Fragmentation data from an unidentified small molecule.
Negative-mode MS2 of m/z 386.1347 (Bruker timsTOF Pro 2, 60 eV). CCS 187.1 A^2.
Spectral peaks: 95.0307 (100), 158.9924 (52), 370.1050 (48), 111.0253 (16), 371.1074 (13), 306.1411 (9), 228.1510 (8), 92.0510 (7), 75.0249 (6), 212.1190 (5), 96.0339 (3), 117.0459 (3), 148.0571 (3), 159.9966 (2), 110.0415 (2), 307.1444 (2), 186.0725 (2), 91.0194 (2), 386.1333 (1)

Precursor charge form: [M-H]-. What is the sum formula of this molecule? C20H22FN3O2S. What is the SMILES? Cc1c(C(C)(C)C)nn(-c2ccccc2)c1NS(=O)(=O)c1cccc(F)c1. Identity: N-(3-tert-butyl-4-methyl-1-phenyl-1H-pyrazol-5-yl)-3-fluorobenzene-1-sulfonamide.
